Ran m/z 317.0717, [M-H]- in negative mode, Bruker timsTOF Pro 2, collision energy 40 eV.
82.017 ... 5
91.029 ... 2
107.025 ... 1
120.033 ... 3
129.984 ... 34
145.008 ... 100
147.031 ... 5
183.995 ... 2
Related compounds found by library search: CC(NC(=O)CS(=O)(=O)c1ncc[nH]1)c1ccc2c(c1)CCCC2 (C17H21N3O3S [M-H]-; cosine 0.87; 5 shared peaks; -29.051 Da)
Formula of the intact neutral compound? C14H14N4O3S
Output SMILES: CS(=O)(=O)c1nccn1Cc1nc(Cc2ccccc2)no1
